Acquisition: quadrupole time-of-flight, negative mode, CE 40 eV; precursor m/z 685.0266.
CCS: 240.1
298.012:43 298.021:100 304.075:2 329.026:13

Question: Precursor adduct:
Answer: [2M-H]-
Question: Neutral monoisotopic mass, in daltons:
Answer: 343.0184
Question: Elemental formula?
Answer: C13H13NO6S2
Question: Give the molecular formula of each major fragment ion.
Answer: 298.021 C12H12NO4S2-
Question: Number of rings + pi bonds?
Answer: 8
Question: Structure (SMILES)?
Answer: o1cccc1C1COCCN1S(=O)(=O)c1csc(C(=O)O)c1
Question: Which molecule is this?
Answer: 4-{[3-(furan-2-yl)morpholin-4-yl]sulfonyl}thiophene-2-carboxylic acid
